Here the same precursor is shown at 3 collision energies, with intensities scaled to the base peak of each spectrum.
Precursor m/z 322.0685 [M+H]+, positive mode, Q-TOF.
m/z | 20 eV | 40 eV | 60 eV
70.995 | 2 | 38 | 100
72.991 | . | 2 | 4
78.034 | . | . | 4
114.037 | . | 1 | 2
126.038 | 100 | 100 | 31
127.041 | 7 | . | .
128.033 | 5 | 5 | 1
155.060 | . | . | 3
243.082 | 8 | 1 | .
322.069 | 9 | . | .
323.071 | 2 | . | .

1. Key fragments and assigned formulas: 126.038 C6H8NS+
2. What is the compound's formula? C14H15N3O2S2
3. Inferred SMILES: O=S(C)(=O)N(Cc1csc(CC)n1)c1ccc(C#N)cc1
4. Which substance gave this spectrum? N-(4-cyanophenyl)-N-[(2-ethyl-1,3-thiazol-4-yl)methyl]methanesulfonamide
